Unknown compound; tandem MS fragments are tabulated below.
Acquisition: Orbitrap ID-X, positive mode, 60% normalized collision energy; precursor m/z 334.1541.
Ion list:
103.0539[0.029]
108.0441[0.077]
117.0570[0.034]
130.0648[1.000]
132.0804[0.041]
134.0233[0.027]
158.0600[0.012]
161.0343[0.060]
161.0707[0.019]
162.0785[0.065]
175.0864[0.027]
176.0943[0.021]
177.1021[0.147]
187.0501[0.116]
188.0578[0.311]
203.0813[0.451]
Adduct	[M+H]+
Formula	C20H19N3O2
Groups	amide, benzene ring, indole
Smiles	CC(C)c1nc2cc(NC(=O)Cc3c[nH]c4ccccc34)ccc2o1
